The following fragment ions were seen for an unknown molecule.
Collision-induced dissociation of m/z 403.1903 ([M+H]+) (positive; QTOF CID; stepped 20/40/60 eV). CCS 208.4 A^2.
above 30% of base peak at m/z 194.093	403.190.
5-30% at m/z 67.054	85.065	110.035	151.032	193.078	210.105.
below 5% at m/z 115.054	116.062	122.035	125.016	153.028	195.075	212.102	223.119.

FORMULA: C21H27ClN4O2
SMILES: CC1(C)C(c2ccccc2Cl)CCN1C(=O)Nc1cnn(CC2CCCO2)c1
